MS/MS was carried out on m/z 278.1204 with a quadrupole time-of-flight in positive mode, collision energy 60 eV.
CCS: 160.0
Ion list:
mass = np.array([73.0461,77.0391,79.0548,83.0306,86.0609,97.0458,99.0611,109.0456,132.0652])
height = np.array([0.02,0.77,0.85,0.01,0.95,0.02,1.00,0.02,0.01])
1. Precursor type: [M+H]+
2. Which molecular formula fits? C12H17F2NO4
3. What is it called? 4-(4,4-difluorocyclohexanecarbonyl)morpholine-3-carboxylic acid
4. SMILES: O=C(O)C1COCCN1C(=O)C1CCC(F)(F)CC1
